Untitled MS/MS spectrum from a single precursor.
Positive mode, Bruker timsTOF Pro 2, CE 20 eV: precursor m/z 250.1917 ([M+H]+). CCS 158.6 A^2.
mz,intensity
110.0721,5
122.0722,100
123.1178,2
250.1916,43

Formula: C14H23N3O
Groups: pyrimidine
Smiles: Cc1ccnc(NCC2CCOC2C(C)(C)C)n1
Name: N-{[(2S,3R)-2-tert-butyloxolan-3-yl]methyl}-4-methylpyrimidin-2-amine
